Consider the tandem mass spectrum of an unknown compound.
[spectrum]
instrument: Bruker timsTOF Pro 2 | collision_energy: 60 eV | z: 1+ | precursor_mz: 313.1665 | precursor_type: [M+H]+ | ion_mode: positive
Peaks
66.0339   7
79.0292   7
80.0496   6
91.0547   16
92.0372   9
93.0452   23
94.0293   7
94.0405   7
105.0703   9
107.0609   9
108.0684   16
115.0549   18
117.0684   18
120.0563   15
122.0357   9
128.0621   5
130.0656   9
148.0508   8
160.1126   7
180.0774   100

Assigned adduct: [M+H]+. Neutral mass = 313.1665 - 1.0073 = 312.1592 Da.
Mass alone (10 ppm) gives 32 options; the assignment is C17H20N4O2, error +1.9 ppm, RDBE 10.
Interpreting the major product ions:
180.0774 C8H10N3O2+, loss of C9H11N
117.0684 C9H9+, loss of C8H12N4O2
115.0549 C9H7+, loss of C8H14N4O2
93.0452 C5H5N2+, loss of C12H16N2O2
91.0547 C7H7+, loss of C10H14N4O2; benzyl/tropylium
Give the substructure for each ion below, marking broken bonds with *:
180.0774 *CCNc1ccc(C(=O)OC)nn1
117.0684 *CCc1ccccc1C*
115.0549 *CCc1ccccc1C*
Record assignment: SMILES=COC(=O)c1ccc(NCCN2CCc3ccccc3C2)nn1; formula=C17H20N4O2
